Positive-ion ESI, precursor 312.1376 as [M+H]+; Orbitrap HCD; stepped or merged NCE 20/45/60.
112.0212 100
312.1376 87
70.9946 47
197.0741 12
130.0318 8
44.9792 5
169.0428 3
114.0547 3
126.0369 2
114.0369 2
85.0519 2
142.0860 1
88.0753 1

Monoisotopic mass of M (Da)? 311.1304
From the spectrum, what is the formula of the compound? C14H21N3O3S
Which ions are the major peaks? 197.0741 C9H13N2OS+; 112.0212 C5H6NS+
Propose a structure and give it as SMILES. Cc1nc(CN2CCOC(C(=O)N3CCOCC3)C2)cs1
